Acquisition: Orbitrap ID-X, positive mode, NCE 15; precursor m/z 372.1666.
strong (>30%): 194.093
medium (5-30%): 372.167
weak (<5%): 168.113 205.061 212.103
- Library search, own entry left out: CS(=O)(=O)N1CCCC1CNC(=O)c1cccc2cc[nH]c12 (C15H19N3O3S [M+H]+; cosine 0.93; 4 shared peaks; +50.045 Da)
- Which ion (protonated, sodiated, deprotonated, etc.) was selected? [M+H]+
- Formula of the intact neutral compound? C18H21N5O4
- Peak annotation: 194.093 C9H12N3O2+
- Sum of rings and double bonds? 11
- Which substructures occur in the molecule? lactam, urea, benzene ring, piperidine
- Assigned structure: Cc1noc(C2CCN(C(=O)Nc3ccc4c(c3)NC(=O)C(C)O4)CC2)n1
